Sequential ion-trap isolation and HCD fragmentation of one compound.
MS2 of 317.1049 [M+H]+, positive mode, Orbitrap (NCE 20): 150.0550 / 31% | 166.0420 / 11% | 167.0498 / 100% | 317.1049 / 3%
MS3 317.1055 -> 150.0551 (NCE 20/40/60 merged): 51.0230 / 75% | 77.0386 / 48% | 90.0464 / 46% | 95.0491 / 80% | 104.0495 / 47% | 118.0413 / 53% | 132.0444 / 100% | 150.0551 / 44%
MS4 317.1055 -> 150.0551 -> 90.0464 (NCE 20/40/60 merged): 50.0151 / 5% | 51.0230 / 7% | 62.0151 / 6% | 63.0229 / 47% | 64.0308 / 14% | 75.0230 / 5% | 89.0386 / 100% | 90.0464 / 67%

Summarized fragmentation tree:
C17H18ClN2O2+ -(C9H10ClN)-> C8H8NO2+ -(CH2NO2)-> C7H6+
FORMULA: C17H17ClN2O2
SMILES: O=C(NO)c1ccc(CN2CCCc3cc(Cl)ccc32)cc1
